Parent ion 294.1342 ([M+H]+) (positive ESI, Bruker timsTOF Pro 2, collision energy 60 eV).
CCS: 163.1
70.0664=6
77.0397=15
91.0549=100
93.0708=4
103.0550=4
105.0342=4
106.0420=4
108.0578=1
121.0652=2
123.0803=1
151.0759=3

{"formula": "C15H19NO5", "fragments": "106.0420 C7H6O+, 105.0342 C7H5O+, 103.0550 C8H7+, 93.0708 C7H9+, 91.0549 C7H7+, 77.0397 C6H5+, 70.0664 C4H8N+", "smiles": "C(=O)(Cc1c(OC)cccc1OC)N1CCCC1C(=O)O"}
